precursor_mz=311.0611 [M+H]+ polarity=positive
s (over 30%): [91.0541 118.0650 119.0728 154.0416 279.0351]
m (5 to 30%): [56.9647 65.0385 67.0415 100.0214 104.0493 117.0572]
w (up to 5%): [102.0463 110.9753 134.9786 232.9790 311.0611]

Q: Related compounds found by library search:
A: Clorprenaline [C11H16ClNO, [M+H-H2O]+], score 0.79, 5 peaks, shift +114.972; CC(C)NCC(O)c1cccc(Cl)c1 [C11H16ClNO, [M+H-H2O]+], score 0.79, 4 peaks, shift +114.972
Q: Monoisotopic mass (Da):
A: 310.0543
Q: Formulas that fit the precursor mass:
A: C14H15ClN2O2S (-1.5 ppm), C15H16ClO3P (+4.1 ppm), C9H18ClF3N2S2 (-4.4 ppm); 43 CHNOPSFCl formulas within 5 ppm
Q: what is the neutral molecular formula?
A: C14H15ClN2O2S
Q: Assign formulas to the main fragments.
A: 279.0351 C13H12ClN2OS+, 154.0416 C8H9ClN+, 119.0728 C8H9N+, 118.0650 C8H8N+, 91.0541 C7H7+
Q: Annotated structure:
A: COC(CNC(=O)Nc1cccs1)c1ccccc1Cl
Q: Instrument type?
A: Orbitrap ID-X, MSn scans merged into one pseudo-MS2
Q: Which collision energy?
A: NCE 15/20/40/60 merged
